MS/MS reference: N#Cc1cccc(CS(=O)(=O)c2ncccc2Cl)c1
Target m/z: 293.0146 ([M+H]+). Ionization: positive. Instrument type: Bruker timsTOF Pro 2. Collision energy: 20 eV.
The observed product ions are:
m/z: 293.0150 159.9626 131.9669 116.0500 111.9956
Abundance: 82 867 31 999 52
Collision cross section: 157.8
